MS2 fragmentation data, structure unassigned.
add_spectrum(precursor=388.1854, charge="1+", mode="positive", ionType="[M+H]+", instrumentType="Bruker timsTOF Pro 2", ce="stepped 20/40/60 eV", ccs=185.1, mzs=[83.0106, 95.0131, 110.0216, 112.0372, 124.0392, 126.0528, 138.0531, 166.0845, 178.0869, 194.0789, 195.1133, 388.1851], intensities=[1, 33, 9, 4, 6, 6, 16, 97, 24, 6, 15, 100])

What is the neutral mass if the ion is [M+H]+? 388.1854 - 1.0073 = 387.1781 Da.
Taking C18H24F3N3O3 from the 81 candidates at 10 ppm (+3.0 ppm error, RDBE 7).
Interpretation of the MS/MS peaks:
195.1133 C10H15N2O2+, loss of C8H10F3NO
166.0845 C7H11F3N+, loss of C11H14N2O3
138.0531 C5H7F3N+, loss of C13H18N2O3
126.0528 C4H7F3N+, loss of C14H18N2O3
124.0392 C6H6NO2+, loss of C12H19F3N2O
110.0216 C3H3F3N+, loss of C15H22N2O3
95.0131 C5H3O2+, loss of C13H22F3N3O
Conclusion: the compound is O=C(NC1CCN(C(=O)c2ccco2)CC1)C1CCCN(CC(F)(F)F)C1, formula C18H24F3N3O3.
